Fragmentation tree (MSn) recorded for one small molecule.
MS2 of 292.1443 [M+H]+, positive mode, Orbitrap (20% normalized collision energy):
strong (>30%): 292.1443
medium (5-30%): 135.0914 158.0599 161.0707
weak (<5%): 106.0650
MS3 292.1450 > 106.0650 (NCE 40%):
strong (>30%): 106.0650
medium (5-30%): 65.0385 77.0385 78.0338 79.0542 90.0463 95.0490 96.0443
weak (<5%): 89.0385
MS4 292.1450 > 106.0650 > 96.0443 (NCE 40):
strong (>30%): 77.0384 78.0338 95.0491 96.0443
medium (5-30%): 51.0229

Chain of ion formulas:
C18H18N3O+ -(C11H10N2O)-> C7H8N+
{"formula": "C18H17N3O", "smiles": "Cc1cccc2cc(C(=O)N3CCc4ncccc4C3)[nH]c12"}
